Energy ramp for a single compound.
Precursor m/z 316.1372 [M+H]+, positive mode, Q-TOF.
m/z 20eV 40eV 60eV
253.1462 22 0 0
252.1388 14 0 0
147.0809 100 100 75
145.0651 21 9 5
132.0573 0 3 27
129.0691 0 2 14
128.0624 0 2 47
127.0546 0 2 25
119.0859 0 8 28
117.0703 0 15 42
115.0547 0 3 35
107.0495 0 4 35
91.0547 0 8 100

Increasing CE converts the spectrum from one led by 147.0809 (C10H11O+) to one led by 91.0547 (C7H7+).
Annotated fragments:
253.1462 C17H19NO+, 252.1388 C17H18NO+, 147.0809 C10H11O+, 145.0651 C10H9O+, 132.0573 C9H8O+, 128.0624 C10H8+, 127.0546 C10H7+, 119.0859 C9H11+
So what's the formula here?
C18H21NO2S
Give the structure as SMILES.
c1ccc(NCCc2ccc3c(c2)CCO3)cc1CS(C)=O
Name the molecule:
N-[2-(2,3-dihydro-1-benzofuran-5-yl)ethyl]-3-(methanesulfinylmethyl)aniline
